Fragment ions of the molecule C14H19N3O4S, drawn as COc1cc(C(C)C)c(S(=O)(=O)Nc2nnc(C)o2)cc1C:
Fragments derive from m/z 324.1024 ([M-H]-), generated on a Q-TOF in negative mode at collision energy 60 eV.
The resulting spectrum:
# intense (over 30%)
147.081 [C10H11O-]	252.058	188.096	211.045 [C10H11O3S-]	103.969	173.072	237.035 [C10H9N2O3S-]	133.065
# moderate (5 to 30%)
106.043	87.974	146.072	161.084	251.050	158.060	132.057	149.061	160.076	119.086 [C9H11-]	148.052	63.963 [O2S-]
